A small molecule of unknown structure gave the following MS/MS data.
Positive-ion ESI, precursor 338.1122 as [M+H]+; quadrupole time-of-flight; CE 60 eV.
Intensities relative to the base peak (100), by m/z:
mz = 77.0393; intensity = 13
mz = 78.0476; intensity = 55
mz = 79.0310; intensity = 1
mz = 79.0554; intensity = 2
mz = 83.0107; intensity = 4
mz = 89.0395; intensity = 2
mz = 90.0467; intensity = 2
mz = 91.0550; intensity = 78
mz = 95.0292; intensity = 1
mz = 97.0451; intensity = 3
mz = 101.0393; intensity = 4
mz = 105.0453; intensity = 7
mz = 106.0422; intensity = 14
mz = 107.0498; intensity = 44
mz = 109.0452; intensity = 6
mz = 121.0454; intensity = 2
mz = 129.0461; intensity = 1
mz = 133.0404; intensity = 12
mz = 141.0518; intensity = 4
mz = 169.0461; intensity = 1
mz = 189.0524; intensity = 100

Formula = C16H14F3N3O2
Smiles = Cn1cc(C#N)cc1C(=O)NCc1cccc(OCC(F)(F)F)c1
